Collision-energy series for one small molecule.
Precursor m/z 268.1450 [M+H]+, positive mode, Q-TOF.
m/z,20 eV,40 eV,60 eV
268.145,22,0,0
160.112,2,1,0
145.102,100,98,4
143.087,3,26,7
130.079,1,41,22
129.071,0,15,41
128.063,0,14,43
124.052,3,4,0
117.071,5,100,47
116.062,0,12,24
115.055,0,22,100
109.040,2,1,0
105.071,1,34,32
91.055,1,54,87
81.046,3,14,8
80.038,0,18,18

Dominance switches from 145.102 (C11H13+) to 115.055 (C9H7+) across the collision energy range.
1. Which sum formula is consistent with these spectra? C16H17N3O
2. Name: N-[(1,2,3,4-tetrahydronaphthalen-1-yl)methyl]pyrazine-2-carboxamide
3. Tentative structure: O=C(NCC1CCCc2ccccc21)c1cnccn1
